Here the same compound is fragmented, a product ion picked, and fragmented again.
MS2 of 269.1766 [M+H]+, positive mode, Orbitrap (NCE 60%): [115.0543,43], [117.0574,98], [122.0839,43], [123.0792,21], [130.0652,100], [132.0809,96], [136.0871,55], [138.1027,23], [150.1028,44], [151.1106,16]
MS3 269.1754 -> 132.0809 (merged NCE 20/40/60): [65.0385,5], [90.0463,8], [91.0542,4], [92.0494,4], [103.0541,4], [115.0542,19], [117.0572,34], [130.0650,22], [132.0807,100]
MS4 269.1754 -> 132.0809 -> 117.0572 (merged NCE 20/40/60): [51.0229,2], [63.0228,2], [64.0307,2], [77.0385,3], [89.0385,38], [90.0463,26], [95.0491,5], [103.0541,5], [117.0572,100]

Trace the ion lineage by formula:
C16H21N4+ -(C7H11N3)-> C9H10N+ -(CH3)-> C8H7N+
Q: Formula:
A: C16H20N4
Q: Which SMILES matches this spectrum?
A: CC(C)c1cc(N2CCCC2c2cccnc2)ncn1
